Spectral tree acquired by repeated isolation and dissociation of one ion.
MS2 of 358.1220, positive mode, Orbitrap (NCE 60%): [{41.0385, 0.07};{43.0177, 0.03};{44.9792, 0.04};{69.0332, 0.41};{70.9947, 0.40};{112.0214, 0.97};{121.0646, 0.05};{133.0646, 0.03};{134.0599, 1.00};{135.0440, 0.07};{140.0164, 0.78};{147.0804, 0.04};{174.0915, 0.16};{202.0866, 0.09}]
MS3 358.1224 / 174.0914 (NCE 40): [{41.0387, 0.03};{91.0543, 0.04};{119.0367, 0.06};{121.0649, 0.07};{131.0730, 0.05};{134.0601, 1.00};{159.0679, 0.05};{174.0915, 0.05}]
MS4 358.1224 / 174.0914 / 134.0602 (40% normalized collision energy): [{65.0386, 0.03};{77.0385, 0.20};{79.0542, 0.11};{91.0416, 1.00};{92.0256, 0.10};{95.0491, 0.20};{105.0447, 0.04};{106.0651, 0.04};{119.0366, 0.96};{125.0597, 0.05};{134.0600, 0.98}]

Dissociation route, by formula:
C18H20N3O3S+, minus C7H8N2O2S gives C11H12NO+, minus C3H4 gives C8H8NO+
- What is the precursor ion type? [M+H]+
- Empirical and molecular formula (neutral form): C18H19N3O3S
- Proposed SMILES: N(CCc1coc(-c2ccc(OC)cc2)n1)C(=O)c1sc(C)nc1C
